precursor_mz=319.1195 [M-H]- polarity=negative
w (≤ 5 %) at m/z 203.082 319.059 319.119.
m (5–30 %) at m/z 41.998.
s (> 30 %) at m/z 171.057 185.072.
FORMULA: C18H16N4O2
FRAGMENTS: 185.072 C11H9N2O-, 171.057 C10H7N2O-, 41.998 CNO-
RDBE: 13
SMILES: Cc1cccnc1NC(=O)Cn1cnc(-c2ccccc2)cc1=O
INSTRUMENT: Orbitrap ID-X
COLLISION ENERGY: NCE 30
